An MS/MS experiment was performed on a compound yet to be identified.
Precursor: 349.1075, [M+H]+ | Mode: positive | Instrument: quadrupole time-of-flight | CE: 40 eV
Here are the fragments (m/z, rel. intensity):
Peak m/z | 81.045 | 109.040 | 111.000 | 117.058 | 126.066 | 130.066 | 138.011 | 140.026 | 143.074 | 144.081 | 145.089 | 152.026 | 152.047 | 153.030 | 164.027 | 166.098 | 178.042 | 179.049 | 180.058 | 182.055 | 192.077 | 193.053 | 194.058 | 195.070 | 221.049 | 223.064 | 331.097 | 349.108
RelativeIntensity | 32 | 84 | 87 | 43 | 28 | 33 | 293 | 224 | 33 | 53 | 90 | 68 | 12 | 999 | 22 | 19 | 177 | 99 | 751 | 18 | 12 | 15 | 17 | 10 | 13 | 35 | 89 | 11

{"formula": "C16H17ClN4O3", "groups": "carboxylic acid, amide, aniline nitrogen, benzene ring, pyrrolidine, pyrazole, aryl chloride", "smiles": "Cn1nc(C(=O)O)cc1C(=O)NC1CCN(c2cccc(Cl)c2)C1"}
